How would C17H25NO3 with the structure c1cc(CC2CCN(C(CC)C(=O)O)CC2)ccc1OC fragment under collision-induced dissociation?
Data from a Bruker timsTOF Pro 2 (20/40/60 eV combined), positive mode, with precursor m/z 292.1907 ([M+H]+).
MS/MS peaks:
{77.0391, 3} <C6H5+>,
{91.0547, 5} <C7H7+>,
{96.0814, 4} <C6H10N+>,
{98.0967, 5} <C6H12N+>,
{110.0968, 10} <C7H12N+>,
{121.0651, 34} <C8H9O+>,
{124.1126, 3} <C8H14N+>,
{138.1282, 3} <C9H16N+>,
{147.0808, 3} <C10H11O+>,
{175.1119, 3} <C12H15O+>,
{246.1855, 66} <C16H24NO+>,
{292.1913, 100} <C17H26NO3+>
